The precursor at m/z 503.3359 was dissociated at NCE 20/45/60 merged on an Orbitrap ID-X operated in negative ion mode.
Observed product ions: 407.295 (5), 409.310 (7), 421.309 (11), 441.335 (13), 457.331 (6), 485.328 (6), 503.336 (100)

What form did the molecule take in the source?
[M-H]-
Formula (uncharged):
C30H48O6
Write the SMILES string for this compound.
CC1(C)CCC2(C(=O)O)CCC3(C)C(=CCC4C5(C)CC(O)C(O)C(C)(CO)C5CCC43C)C2C1O
Name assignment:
arjungenin
Occurrence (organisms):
Vochysia divergens, Terminalia engleri, Terminalia chebula and 10 more
